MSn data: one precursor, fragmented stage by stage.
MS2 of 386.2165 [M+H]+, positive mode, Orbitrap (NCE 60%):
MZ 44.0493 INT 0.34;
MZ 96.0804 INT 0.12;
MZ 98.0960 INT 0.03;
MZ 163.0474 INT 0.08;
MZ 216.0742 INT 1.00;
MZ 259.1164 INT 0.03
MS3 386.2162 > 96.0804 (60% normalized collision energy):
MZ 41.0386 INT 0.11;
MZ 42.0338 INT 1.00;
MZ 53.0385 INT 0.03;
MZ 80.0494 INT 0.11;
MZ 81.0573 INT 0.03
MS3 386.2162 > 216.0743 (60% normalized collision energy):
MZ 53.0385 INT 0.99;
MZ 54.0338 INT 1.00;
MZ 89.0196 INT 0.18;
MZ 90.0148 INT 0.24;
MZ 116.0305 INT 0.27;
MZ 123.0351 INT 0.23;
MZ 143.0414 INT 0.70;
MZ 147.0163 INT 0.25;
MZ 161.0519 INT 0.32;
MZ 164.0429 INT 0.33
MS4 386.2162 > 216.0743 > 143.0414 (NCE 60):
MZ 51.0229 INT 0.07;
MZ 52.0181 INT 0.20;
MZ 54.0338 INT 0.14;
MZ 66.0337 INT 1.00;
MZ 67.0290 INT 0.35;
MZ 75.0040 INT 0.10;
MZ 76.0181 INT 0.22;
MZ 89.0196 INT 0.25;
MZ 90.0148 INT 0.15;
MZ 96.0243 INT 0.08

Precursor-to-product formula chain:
C18H27F3N5O+ -(C12H17F3N4O)-> C6H10N+
C18H27F3N5O+ -(C9H18N2O)-> C9H9F3N3+
What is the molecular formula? C18H26F3N5O. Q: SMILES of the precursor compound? C(F)(F)(F)c1cc(NC2CCN(CC(=O)N3CCCCCC3)CC2)ncn1.
